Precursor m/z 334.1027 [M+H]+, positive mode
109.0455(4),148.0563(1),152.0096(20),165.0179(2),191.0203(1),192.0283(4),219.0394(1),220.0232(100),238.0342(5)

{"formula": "C16H16FN3O2S", "precursor_ion": "C16H17FN3O2S+", "fragments": "220.0232 C11H7FNOS+; 192.0283 C10H7FNS+; 109.0455 C7H6F+", "smiles": "C1N(C(=O)c2csc(Cc3cccc(F)c3)n2)CC1(C)C(N)=O", "name": "1-{2-[(3-fluorophenyl)methyl]-1,3-thiazole-4-carbonyl}-3-methylazetidine-3-carboxamide", "instrument": "Bruker timsTOF Pro 2", "collision_energy": "40 eV", "ccs": "178.8"}
